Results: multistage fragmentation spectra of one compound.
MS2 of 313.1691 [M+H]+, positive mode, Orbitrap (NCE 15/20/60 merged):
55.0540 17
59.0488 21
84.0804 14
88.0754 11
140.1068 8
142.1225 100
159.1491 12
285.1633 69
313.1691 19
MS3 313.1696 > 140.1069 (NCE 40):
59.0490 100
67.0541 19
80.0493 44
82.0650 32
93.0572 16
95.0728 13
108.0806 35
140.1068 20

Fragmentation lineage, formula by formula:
C14H25N4O2S+ -(C6H11N3OS)-> C8H14NO+
Question: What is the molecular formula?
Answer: C14H24N4O2S
Question: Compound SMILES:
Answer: CCCc1nnsc1C(=O)NC1CCN(CCOC)CC1
